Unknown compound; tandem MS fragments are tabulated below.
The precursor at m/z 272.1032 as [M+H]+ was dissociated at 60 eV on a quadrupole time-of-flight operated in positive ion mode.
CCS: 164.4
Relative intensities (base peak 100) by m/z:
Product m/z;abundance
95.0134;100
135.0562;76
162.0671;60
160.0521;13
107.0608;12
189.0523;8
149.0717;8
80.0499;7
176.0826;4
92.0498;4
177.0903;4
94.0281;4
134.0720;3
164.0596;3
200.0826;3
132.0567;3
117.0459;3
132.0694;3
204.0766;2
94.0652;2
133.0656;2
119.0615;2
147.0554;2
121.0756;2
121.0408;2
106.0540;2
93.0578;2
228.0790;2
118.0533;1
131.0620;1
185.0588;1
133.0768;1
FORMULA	C14H13N3O3
SMILES	Cn1c(=O)n(C)c2ccc(NC(=O)c3ccco3)cc21
